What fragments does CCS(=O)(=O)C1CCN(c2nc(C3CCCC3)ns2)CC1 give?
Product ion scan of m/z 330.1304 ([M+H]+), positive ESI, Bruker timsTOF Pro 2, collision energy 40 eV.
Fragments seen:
strong (>30%): 236.1218 [C12H18N3S+] 182.0750 [C8H12N3S+] 114.0376 [C5H8NS+] 141.0485 [C6H9N2S+]
medium (5-30%): 181.0796 [C9H13N2S+] 330.1310 [C14H24N3O2S2+] 127.0326 [C5H7N2S+] 168.0720 135.1046 128.0534 [C6H10NS+] 235.0572 109.0759
CCS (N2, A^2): 174.2
